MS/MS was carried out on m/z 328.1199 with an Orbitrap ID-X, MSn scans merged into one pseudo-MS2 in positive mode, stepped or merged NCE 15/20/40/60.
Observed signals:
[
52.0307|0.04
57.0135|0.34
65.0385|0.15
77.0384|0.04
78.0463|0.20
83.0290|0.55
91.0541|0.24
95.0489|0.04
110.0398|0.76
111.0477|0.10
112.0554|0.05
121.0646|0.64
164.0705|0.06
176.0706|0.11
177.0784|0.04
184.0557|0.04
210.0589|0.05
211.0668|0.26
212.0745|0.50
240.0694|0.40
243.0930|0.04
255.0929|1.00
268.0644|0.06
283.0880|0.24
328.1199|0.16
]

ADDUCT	[M+H]+
CANDIDATE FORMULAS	C11H15ClFN9 (+1.0 ppm), C16H14FN5O2 (-1.6 ppm), C19H13N5O (+1.9 ppm); 25 CHNOPSFCl formulas within 5 ppm
FORMULA	C16H14FN5O2
FRAGMENTS	164.0705 C9H10NO2+, 121.0646 C8H9O+, 95.0489 C6H7O+, 91.0541 C7H7+, 77.0384 C6H5+, 65.0385 C5H5+
DIAGNOSTIC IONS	91.0541 = benzyl/tropylium, 77.0384 = phenyl
RDBE	12
GROUPS	amide, methoxy, benzene ring, aryl fluoride
SMILES	Fc1ccc(-n2nnc(C(=O)NCc3cccc(OC)c3)n2)cc1
